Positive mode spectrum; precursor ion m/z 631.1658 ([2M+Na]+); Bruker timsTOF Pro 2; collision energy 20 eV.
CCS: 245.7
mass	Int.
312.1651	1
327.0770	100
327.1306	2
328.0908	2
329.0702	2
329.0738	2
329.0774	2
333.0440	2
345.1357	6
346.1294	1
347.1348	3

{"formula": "C15H16N2O3S", "rdbe": "9"}
